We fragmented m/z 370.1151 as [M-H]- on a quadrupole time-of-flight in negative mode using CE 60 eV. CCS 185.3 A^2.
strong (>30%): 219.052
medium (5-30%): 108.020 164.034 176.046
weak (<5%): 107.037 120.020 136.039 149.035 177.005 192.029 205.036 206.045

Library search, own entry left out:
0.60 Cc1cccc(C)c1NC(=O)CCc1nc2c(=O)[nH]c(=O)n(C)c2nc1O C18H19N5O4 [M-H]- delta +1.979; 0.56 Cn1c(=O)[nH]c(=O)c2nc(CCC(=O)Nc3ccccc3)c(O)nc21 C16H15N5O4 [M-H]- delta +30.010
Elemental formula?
C17H17N5O5
Interpreted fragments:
219.052 C9H7N4O3-; 176.046 C8H6N3O2-; 136.039 C7H6NO2-
Give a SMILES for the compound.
COc1ccccc1NC(=O)CCc1nc2c(=O)[nH]c(=O)n(C)c2nc1O
